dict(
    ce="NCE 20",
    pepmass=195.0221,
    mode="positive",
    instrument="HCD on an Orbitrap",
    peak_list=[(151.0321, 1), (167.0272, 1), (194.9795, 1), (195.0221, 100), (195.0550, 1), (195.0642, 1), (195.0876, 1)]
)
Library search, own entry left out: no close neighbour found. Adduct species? [M+H]+. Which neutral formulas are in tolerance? C8H6N2O2S (-0.9 ppm), C7H8ClFO3 (+1.2 ppm), C6H8FO4P (+2.1 ppm), C5H4F2N2O4 (+4.7 ppm); 5 CHNOPSFCl formulas within 5 ppm. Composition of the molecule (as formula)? C8H6N2O2S. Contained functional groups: carboxylic acid; pyridine. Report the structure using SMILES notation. Cc1nsc2ncc(C(=O)O)cc12.
